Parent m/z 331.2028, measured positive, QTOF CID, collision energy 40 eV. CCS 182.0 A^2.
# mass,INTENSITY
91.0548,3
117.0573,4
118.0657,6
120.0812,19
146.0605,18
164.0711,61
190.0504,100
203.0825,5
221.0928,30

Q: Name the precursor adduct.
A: [M+H]+
Q: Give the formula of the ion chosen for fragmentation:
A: C19H27N2O3+
Q: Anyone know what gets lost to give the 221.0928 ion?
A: C8H14
Q: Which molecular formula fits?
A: C19H26N2O3
Q: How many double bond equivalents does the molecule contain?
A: 8
Q: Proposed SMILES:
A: c1cc(N2CCOC2=O)ccc1C(=O)N(C)C1CCCCCCC1
